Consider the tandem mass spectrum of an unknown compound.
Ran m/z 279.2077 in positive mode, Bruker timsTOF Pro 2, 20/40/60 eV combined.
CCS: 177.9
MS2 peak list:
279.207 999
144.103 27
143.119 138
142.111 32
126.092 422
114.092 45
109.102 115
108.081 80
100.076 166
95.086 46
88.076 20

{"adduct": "[M+H]+", "fragments": "143.119 C7H15N2O+; 126.092 C7H12NO+; 100.076 C5H10NO+", "formula": "C16H26N2O2", "smiles": "O=C(CC1CC2CCC1C2)N1CC(N2CCC(O)C2)C1", "name": "2-{bicyclo[2.2.1]heptan-2-yl}-1-{3-[(3R)-3-hydroxypyrrolidin-1-yl]azetidin-1-yl}ethan-1-one"}
